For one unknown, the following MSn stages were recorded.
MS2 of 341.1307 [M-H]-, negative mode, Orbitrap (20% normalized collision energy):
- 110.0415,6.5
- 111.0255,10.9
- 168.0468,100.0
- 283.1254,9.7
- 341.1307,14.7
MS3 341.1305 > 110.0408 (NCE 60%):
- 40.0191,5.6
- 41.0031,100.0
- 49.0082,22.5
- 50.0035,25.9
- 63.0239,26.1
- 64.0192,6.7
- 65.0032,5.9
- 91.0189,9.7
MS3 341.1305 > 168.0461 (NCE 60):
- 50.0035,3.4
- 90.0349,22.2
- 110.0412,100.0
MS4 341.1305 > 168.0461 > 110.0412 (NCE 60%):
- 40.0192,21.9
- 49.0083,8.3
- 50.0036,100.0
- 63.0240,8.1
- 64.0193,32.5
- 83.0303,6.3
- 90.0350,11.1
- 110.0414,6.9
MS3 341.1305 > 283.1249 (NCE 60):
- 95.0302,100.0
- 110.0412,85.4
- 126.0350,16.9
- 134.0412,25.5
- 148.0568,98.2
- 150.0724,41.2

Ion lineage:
C19H18FN2O3- -(C11H11NO)-> C8H7FNO2- -(C2H2O2)-> C6H5FN-
C19H18FN2O3- -(C2H2O2)-> C17H16FN2O-
{"formula": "C19H19FN2O3", "smiles": "O(CC(=O)NC1CCC(=O)NC1c1ccccc1)c1ccc(F)cc1"}
